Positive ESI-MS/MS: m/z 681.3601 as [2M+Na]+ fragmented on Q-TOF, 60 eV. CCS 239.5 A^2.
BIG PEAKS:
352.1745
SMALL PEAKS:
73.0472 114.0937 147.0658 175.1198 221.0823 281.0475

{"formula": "C17H23N5O2", "name": "5-{4-[(2S,4S)-4-methoxy-1-methylpyrrolidine-2-carbonyl]piperazin-1-yl}pyridine-2-carbonitrile", "smiles": "COC1CC(C(=O)N2CCN(c3ccc(C#N)nc3)CC2)N(C)C1"}
